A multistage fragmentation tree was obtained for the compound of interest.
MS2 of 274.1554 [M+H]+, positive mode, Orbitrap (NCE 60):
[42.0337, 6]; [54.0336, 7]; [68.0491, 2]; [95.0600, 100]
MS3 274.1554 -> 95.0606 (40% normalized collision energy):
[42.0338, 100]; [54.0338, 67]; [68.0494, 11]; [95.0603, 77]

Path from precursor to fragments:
C15H20N3O2+ -(C10H13NO2)-> C5H7N2+
1. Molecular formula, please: C15H19N3O2
2. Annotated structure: Cc1ccccc1C(C(=O)O)N(C)Cc1cnn(C)c1
